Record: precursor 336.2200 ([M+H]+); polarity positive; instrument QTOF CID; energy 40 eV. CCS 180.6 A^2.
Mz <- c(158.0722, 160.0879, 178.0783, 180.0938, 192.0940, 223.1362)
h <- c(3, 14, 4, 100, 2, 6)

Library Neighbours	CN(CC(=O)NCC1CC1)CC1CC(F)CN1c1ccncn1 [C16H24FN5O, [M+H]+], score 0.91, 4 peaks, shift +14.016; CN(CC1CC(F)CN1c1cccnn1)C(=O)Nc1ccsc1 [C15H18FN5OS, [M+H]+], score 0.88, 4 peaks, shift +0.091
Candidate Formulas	C17H26FN5O (+1.7 ppm), C17H34FNS2 (+3.1 ppm), C17H31F2NOS (+9.8 ppm); 16 CHNOPSFCl formulas within 10 ppm
Formula	C17H26FN5O
Fragments	223.1362 C11H16FN4+, 180.0938 C9H11FN3+, 178.0783 C9H9FN3+
Smiles	CN(CC(=O)N1CCCCC1)CC1CC(F)CN1c1ccncn1
Name	2-({[(2S,4S)-4-fluoro-1-(pyrimidin-4-yl)pyrrolidin-2-yl]methyl}(methyl)amino)-1-(piperidin-1-yl)ethan-1-one
